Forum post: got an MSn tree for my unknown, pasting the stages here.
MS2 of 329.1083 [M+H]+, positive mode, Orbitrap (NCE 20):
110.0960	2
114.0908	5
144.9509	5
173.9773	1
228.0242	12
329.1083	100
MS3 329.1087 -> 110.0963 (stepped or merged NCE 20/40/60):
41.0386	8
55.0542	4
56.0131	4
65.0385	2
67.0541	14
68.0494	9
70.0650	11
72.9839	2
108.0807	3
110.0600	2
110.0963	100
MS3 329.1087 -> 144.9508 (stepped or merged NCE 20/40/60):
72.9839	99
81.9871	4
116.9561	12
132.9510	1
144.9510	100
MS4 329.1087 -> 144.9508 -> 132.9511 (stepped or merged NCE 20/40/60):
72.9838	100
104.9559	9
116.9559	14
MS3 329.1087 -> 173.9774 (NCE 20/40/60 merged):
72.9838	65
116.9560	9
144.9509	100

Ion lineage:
C15H22ClN2O2S+ -(C8H10ClNO2S)-> C7H12N+
C15H22ClN2O2S+ -(C10H20N2O)-> C5H2ClOS+ -(C)-> C4H2ClOS+
C15H22ClN2O2S+ -(C9H17NO)-> C6H5ClNOS+
What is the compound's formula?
C15H21ClN2O2S
Connectivity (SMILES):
COC1CCN(C2CCN(C(=O)c3ccc(Cl)s3)CC2)C1
